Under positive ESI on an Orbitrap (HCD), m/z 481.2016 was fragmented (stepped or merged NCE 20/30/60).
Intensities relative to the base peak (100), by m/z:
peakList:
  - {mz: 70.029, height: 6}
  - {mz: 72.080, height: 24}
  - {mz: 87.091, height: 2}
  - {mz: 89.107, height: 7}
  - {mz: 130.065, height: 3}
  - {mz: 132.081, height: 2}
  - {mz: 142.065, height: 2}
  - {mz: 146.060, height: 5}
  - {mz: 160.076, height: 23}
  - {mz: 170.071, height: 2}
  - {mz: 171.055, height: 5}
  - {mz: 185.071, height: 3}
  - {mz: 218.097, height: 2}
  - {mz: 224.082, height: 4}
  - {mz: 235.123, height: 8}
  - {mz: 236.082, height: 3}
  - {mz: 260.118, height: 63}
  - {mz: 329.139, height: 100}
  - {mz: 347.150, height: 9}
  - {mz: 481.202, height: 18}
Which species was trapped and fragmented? [M+H]+
What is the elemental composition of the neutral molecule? C24H28N6O3S
Compound: Sulfatinib
Which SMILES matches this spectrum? Cc1cc2cc(Oc3ccnc(Nc4cccc(CS(=O)(=O)NCCN(C)C)c4)n3)ccc2[nH]1
